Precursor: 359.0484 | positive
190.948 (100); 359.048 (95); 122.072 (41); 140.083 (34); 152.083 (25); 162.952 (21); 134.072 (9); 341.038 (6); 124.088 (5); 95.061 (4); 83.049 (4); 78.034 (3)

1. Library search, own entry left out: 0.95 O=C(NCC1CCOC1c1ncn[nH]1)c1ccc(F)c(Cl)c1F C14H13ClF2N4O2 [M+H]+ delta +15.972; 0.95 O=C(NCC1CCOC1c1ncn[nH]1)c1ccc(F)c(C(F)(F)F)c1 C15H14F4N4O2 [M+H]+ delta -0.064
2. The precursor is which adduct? [M+H]+
3. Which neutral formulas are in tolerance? C14H13Cl2FN4O2 (+3.3 ppm), C13H15N2O6PS (+6.4 ppm), C7H18Cl2F2N6S2 (+8.9 ppm); 161 CHNOPSFCl formulas within 10 ppm
4. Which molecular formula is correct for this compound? C14H13Cl2FN4O2
5. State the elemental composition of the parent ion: C14H14Cl2FN4O2+
6. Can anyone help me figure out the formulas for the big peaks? 341.038 C14H12Cl2FN4O+, 190.948 C7H2Cl2FO+, 162.952 C6H2Cl2F+
7. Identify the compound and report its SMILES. O=C(NCC1CCOC1c1ncn[nH]1)c1cc(F)c(Cl)cc1Cl
8. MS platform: Bruker timsTOF Pro 2
9. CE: stepped 20/40/60 eV
10. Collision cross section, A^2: 178.6
